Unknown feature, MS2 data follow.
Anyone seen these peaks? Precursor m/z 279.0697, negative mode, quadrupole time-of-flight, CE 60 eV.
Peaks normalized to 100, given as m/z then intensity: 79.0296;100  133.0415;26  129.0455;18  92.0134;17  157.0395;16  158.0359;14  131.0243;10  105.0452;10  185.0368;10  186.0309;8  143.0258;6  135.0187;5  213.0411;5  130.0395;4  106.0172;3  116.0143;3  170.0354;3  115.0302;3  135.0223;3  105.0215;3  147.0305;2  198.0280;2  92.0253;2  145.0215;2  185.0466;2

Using [M-H]-, the arithmetic 279.0697 + 1.0073 gives 280.0770 Da for M.
Candidates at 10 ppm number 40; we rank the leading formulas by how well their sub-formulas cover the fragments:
C12H10F2N4O2 -0.7 ppm, 100%
C10H12N6O2S +9.8 ppm, 100%
C7H11ClF2N8 +2.3 ppm, 98%
C12H13FN4OS -8.7 ppm, 94%
C15H9FN4O +3.3 ppm, 93%
Fragment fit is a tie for C12H10F2N4O2 and C10H12N6O2S. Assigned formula C12H10F2N4O2 (-0.7 ppm, RDBE 9).
Working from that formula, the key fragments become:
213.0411 C10H5N4O2-, loss of C2H4F2
135.0187 C6H3N2O2-, loss of C6H6F2N2
131.0243 C7H3N2O-, loss of C5H6F2N2O
106.0172 C5H2N2O-, loss of C7H7F2N2O
105.0452 C6H5N2-, loss of C6H4F2N2O2
92.0134 C5H2NO-, loss of C7H7F2N3O
79.0296 C4H3N2-, loss of C8H6F2N2O2
Candidate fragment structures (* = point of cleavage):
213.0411 *Oc1cccc(NC(=O)c2ccnnc2)n1
135.0187 *Oc1cccc(NC(*)=O)n1
106.0172 *C(=O)c1ccnnc1
92.0134 *Oc1cccc(*)n1
Final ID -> O=C(Nc1cccc(OCC(F)F)n1)c1ccnnc1 | C12H10F2N4O2
